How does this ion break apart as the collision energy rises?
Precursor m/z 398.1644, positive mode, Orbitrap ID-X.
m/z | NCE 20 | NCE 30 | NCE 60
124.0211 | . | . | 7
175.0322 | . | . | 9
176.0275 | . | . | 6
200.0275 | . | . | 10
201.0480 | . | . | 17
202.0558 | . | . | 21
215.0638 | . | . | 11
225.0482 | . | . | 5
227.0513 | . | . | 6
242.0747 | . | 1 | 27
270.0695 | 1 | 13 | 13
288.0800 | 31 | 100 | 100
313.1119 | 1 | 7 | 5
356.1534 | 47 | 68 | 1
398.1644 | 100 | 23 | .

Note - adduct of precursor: [M+H]+
Give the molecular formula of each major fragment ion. 356.1534 C18H22N5OS+; 270.0695 C14H12N3OS+; 242.0747 C13H12N3S+
Predicted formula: C20H23N5O2S
Compound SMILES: CC(=O)N1CCN(C(=O)c2cc(C(C)C)n(-c3nc4ccccc4s3)n2)CC1
